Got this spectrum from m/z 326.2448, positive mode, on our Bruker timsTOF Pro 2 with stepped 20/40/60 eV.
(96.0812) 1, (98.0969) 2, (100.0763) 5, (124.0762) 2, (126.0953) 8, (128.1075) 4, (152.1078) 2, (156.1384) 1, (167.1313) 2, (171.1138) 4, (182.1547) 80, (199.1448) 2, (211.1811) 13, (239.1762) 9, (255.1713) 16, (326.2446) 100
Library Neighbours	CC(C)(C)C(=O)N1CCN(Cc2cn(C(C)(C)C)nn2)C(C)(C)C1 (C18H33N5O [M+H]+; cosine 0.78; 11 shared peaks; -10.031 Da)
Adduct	[M+H]+
Formula	C17H31N3O3
Fragments	255.1713 C13H23N2O3+, 211.1811 C12H23N2O+, 182.1547 C11H20NO+
Diagnostic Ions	100.0763 = methylene-morpholinium
Smiles	CC(C)(C)C(=O)N1CCN(CC(=O)N2CCOCC2)C(C)(C)C1
